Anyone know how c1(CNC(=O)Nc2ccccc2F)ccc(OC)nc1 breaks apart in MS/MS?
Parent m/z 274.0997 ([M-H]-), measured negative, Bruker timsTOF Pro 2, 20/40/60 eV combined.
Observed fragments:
moz:90.034 abundance:17 ann:C6H4N-, moz:90.036 abundance:10, moz:110.041 abundance:100 ann:C6H5FN-, moz:110.047 abundance:14, moz:133.040 abundance:10 ann:C7H5N2O-
CCS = 168.1
